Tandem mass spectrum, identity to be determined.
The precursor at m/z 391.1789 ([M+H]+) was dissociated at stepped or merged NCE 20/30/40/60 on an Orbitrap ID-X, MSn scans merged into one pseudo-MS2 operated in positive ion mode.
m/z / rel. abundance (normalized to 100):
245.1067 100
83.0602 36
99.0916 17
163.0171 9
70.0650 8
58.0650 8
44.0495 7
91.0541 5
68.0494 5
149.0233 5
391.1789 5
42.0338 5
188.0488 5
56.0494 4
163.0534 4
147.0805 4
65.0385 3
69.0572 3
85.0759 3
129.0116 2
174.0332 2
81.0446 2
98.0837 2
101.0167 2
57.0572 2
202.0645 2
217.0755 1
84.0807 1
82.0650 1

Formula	C19H26N4O3S
Smiles	Cn1cnc(S(=O)(=O)N2CCCN(C(=O)CCCc3ccccc3)CC2)c1
